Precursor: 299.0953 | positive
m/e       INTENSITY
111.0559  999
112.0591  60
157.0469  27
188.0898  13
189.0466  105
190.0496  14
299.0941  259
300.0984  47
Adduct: [M+H]+
Neutral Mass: 298.0866
Formula: C15H11FN4O2
Smiles: n1[nH]cc(C(=O)Nc2ccncc2O)c1-c1ccccc1F
Name: 3-(2-fluorophenyl)-N-(3-hydroxypyridin-4-yl)-1H-pyrazole-4-carboxamide
Instrument: Bruker timsTOF Pro 2
Collision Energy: 20 eV
Ccs: 165.8
